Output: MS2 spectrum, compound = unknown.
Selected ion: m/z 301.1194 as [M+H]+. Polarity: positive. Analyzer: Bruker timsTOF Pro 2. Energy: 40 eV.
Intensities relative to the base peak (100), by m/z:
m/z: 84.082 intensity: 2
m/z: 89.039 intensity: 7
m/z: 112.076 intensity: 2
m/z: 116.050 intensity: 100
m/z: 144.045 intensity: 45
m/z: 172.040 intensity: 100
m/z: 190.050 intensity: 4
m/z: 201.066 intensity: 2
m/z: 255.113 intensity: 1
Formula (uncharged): C16H16N2O4. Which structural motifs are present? carboxylic acid; amide; benzene ring; piperidine. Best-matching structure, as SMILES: O=C(O)C1CCN(C(=O)c2coc(-c3ccccc3)n2)CC1.
